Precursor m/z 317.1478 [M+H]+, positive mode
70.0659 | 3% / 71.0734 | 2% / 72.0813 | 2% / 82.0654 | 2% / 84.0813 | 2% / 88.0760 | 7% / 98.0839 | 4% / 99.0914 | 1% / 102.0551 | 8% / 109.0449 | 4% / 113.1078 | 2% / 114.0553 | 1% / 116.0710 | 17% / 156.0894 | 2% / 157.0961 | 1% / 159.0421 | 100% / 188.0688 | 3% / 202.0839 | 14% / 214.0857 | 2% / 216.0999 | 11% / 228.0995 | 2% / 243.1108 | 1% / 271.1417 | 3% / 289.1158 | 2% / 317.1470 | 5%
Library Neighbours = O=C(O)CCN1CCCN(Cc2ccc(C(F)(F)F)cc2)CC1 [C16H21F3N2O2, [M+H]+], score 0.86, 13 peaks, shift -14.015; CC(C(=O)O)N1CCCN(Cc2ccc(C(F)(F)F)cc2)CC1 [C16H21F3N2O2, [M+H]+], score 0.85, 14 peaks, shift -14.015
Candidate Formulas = C16H23F2O2P (+0.5 ppm), C15H19F3N2O2 (+2.1 ppm), C12H23F3N2O2S (-8.6 ppm), C13H18F6N2 (+9.8 ppm), C18H16N6 (-9.9 ppm); 43 CHNOPSFCl formulas within 10 ppm
Formula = C15H19F3N2O2
Smiles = FC(F)(F)c1ccc(CN2CCCN(CC(=O)O)CC2)cc1
Instrument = Bruker timsTOF Pro 2
Collision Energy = 40 eV
Ccs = 168.8
